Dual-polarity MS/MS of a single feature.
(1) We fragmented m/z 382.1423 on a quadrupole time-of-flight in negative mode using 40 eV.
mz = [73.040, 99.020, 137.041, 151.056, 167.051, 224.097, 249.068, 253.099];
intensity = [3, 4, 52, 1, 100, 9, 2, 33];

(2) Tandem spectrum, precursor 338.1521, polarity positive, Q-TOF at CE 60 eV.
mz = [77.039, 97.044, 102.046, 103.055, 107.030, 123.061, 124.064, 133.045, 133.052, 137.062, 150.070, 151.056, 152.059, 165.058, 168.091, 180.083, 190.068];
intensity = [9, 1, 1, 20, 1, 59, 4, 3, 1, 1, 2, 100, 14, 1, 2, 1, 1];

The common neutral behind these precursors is 337.1441 from 382.1423 as [M+HCOO]-, 337.1448 from 338.1521 as [M+H]+.
{"formula": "C16H20FN3O4", "fragments": "from the [M+H]+ precursor, 151.056 C9H8FO+; 123.061 C8H8F+; 77.039 C6H5+", "smiles": "O=C(CNC(=O)NC1CC1)NCCc1cc(F)cc2c1OCOC2", "name": "2-[(cyclopropylcarbamoyl)amino]-N-[2-(6-fluoro-2,4-dihydro-1,3-benzodioxin-8-yl)ethyl]acetamide"}
